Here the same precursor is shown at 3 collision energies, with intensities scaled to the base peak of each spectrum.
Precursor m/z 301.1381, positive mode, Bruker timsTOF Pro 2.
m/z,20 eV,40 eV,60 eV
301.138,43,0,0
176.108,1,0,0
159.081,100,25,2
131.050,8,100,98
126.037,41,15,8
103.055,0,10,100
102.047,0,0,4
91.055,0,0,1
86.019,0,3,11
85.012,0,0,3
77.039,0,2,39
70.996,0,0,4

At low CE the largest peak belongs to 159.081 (C11H11O+); by high CE, 103.055 (C8H7+) is largest.
ADDUCT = [M+H]+
FRAGMENTS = 159.081 C11H11O+, 131.050 C9H7O+, 126.037 C6H8NS+, 103.055 C8H7+, 77.039 C6H5+
FORMULA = C17H20N2OS
SMILES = Cc1nc(CNC(=O)c2ccc(C3CCC3)cc2)sc1C
